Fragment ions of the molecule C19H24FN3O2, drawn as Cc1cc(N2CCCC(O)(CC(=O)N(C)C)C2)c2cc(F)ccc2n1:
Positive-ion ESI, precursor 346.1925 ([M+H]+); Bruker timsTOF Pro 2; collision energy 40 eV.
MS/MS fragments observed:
M/Z | 72.044 | 152.108 | 162.072 | 189.083 | 203.099 | 231.129 | 255.093 | 255.129 | 259.125 | 283.124 | 328.182 | 346.192
RA | 4 | 18 | 3 | 11 | 4 | 3 | 3 | 4 | 100 | 13 | 6 | 2
Collision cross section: 180.8
